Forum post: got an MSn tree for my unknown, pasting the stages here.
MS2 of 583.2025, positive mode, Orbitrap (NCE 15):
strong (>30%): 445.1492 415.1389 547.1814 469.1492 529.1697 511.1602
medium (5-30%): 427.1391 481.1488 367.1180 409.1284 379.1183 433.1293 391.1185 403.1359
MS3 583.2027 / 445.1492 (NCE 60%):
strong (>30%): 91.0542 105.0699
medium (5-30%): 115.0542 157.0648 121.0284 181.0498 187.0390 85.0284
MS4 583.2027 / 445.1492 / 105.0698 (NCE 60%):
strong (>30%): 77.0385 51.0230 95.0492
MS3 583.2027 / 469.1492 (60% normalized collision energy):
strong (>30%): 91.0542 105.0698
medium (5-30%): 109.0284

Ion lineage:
C27H35O14+, minus C4H10O5 gives C23H25O9+, minus C15H16O9 gives C8H9+
C27H35O14+, minus C2H10O5 gives C25H25O9+
{"adduct": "[M+H]+", "formula": "C27H34O14", "smiles": "O=C(CCc1ccccc1)c1c(O)c(C2OC(CO)C(O)C(O)C2O)c(O)c(C2OC(CO)C(O)C(O)C2O)c1O"}
